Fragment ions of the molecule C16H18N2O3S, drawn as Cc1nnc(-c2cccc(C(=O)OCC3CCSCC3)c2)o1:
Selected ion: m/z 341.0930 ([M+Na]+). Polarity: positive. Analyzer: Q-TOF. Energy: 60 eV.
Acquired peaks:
212.095 46
185.083 24
131.077 24
124.053 30
117.053 28
115.058 999
87.027 50
87.025 41
81.070 105
79.054 33
73.012 23
CCS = 179.6
